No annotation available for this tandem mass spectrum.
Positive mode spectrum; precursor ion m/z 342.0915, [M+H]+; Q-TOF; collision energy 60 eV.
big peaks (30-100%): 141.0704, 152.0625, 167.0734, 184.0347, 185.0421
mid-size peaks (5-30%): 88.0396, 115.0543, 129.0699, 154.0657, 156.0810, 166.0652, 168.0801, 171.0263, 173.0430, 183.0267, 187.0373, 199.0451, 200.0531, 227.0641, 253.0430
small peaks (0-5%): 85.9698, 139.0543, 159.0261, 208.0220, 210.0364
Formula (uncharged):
C17H15N3O3S
In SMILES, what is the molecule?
COC(=O)NCC(=O)Nc1nc(-c2ccc3ccccc3c2)cs1
